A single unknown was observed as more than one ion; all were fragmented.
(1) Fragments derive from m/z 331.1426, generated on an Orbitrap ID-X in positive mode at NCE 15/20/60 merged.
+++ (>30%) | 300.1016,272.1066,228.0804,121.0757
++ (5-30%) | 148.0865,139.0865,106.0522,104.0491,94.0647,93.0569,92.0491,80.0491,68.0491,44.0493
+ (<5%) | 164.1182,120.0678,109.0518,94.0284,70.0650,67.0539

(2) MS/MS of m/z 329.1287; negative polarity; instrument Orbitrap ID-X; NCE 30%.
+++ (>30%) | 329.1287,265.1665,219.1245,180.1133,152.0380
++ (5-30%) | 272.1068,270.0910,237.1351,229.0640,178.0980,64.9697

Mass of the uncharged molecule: 330.1353 from 331.1426 as [M+H]+, 330.1360 from 329.1287 as [M-H]-.
Question: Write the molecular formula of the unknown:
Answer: C13H22N4O4S
Question: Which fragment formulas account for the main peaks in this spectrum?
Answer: from the [M-H]- precursor, 272.1068 C11H18N3O3S-; 180.1133 C9H14N3O-; 178.0980 C9H12N3O-; 152.0380 C4H10NO3S-; 64.9697 HO2S-
Question: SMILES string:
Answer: c1(S(=O)(=O)NCCOCC)cccc(N(C)CC(=O)NC)n1
